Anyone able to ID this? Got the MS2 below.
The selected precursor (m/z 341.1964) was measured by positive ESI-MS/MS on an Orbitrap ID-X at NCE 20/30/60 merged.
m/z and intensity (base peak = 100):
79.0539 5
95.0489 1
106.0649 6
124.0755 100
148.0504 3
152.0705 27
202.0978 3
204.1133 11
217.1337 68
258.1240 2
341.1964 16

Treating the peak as [M+H]+ leaves a neutral of 341.1964 - 1.0073 = 340.1891 Da.
Accurate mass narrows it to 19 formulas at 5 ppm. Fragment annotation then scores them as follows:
C14H25ClN8 +0.2 ppm, 55%
C9H22F2N10O2 -1.2 ppm, 84%
C12H21FN10O +2.2 ppm, 87%
C19H24N4O2 -2.4 ppm, 100%
C10H26FN8O2P -2.7 ppm, 84%
In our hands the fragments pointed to C19H24N4O2: -2.4 ppm, RDBE 10.
Top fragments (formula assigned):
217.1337 C13H17N2O+, loss of C6H8N2O
204.1133 C11H14N3O+, loss of C8H11NO
202.0978 C11H12N3O+, loss of C8H13NO
148.0504 C7H6N3O+, loss of C12H19NO
106.0649 C7H8N+, loss of C12H17N3O2
Interpreted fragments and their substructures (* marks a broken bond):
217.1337 *C1CCCCN1C(=O)c1ncc(C)cc1C
204.1133 *N1CCCCC1c1nnc(C2CCC2)o1
148.0504 *c1nnc(C2CCCCN2*)o1
106.0649 *c1ncc(C)cc1C
The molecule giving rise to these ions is Cc1cnc(C(=O)N2CCCCC2c2nnc(C3CCC3)o2)c(C)c1 (C19H24N4O2).
